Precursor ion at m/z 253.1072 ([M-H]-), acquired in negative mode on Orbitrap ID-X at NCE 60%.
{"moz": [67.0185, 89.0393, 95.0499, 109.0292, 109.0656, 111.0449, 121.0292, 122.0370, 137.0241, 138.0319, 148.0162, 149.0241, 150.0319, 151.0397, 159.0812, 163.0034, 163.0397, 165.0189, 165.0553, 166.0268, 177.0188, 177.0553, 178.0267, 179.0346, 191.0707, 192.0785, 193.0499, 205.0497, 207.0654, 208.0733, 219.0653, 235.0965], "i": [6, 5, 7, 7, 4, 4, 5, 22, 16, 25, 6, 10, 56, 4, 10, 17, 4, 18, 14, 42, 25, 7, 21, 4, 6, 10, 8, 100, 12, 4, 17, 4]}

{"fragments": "205.0497 C11H9O4-, 178.0267 C9H6O4-, 177.0188 C9H5O4-, 166.0268 C8H6O4-, 165.0189 C8H5O4-, 150.0319 C8H6O3-, 138.0319 C7H6O3-, 122.0370 C7H6O2-", "formula": "C13H18O5", "np_class": "Polyketides > Phloroglucinols", "smiles": "CCCC(=O)c1c(OC)cc(O)c(CCO)c1O", "name": "Phomalone"}
